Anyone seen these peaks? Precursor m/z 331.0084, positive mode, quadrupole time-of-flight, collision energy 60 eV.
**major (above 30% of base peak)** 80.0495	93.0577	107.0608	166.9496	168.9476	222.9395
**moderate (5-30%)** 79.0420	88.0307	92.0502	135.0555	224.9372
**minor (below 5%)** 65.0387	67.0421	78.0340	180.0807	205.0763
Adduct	[M+H]+
Neutral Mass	330.0004
Precursor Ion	C15H12BrN2O2+
Fragments	222.9395 C9H4BrO2+, 166.9496 C7H4Br+, 107.0608 C6H7N2+, 93.0577 C6H7N+, 92.0502 C6H6N+, 88.0307 C7H4+, 80.0495 C5H6N+, 79.0420 C5H5N+
Formula	C15H11BrN2O2
Rdbe	11
Groups	amide, benzene ring, pyridine, furan, aryl bromide
Smiles	O=C(NCc1ccncc1)c1cc2cc(Br)ccc2o1
Name	5-bromo-N-[(pyridin-4-yl)methyl]-1-benzofuran-2-carboxamide
